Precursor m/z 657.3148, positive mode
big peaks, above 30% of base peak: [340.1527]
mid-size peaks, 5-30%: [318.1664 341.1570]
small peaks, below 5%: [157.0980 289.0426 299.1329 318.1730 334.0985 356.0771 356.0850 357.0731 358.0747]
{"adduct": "[2M+Na]+", "neutral_mass": "317.1627", "formula": "C18H23NO4", "precursor_ion": "C36H46N2NaO8+", "smiles": "C1Oc2ccc(CCC(=O)N3CCC4(CCOCC4)C3)cc2O1", "name": "3-(1,3-dioxaindan-5-yl)-1-{8-oxa-2-azaspiro[4.5]decan-2-yl}propan-1-one", "instrument": "Bruker timsTOF Pro 2", "collision_energy": "40 eV", "ccs": "243.2"}
